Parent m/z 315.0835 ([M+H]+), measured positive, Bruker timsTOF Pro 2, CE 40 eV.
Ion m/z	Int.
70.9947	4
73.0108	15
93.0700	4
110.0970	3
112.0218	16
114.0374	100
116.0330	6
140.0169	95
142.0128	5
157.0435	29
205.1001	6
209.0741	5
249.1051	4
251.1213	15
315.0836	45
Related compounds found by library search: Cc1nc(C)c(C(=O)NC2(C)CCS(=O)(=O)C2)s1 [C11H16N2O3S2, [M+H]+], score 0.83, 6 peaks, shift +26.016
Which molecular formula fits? C13H18N2O3S2
Annotated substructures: amide; sulfone; thiazole
Structural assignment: Cc1nc(C)c(C(=O)NC2CC3CCC(C2)S3(=O)=O)s1
